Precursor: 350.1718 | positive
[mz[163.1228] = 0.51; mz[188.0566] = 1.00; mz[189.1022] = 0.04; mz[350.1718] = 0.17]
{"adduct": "[M+H]+", "formula": "C18H19N7O", "smiles": "O=C(Nc1ccc(-n2nccn2)nc1)N1CCC(c2cccnc2)CC1", "instrument": "Orbitrap ID-X", "collision_energy": "20% (normalized)"}
